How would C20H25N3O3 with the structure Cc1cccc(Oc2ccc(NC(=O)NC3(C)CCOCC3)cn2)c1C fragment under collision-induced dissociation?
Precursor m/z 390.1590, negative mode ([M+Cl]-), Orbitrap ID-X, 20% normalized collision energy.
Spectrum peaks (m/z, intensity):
| m/z | rel. int. | ion |
|---|---|---|
| 61.9878 | 100 |  |
| 354.1818 | 28 | C20H24N3O3- |
| 390.1585 | 25 |  |
| 213.1028 | 14 | C13H13N2O- |
